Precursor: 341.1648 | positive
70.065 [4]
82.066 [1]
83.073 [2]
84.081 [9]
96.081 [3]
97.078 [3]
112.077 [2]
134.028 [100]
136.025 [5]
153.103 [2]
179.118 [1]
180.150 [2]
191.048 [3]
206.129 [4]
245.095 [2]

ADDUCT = [M+H]+
FORMULA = C15H24N4O3S
PRECURSOR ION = C15H25N4O3S+
RDBE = 6
GROUPS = amide; sulfonamide; piperidine; pyrazole
SMILES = n1c(C)cc(C)n1C1CCCN(C(=O)CN2CCCS2(=O)=O)C1
INSTRUMENT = Bruker timsTOF Pro 2
COLLISION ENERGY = 40 eV
CCS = 169.7
